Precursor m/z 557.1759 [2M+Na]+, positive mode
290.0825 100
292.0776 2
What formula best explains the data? C13H17NO3S. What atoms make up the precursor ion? C26H34N2NaO6S2+. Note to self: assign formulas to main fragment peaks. 290.0825 C13H17NNaO3S+. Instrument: Bruker timsTOF Pro 2. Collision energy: 40 eV. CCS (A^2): 229.8.
